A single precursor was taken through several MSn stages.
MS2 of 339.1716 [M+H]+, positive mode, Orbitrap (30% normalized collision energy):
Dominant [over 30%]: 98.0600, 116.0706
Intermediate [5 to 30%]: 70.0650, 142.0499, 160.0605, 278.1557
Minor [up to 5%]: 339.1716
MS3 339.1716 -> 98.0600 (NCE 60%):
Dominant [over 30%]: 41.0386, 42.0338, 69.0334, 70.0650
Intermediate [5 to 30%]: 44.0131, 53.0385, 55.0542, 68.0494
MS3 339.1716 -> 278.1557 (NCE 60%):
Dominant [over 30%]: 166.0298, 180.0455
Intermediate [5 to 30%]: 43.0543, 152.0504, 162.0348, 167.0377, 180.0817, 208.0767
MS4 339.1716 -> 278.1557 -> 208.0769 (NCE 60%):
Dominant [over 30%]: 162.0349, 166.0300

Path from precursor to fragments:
C17H24FN2O4+ -(C12H16FNO3)-> C5H8NO+
C17H24FN2O4+ -(CH3NO2)-> C16H21FNO2+ -(C5H10)-> C11H11FNO2+
1. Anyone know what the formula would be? C17H23FN2O4
2. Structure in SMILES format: CC(C)CCOc1ccc(NC(=O)N2CCC(C(=O)O)C2)cc1F
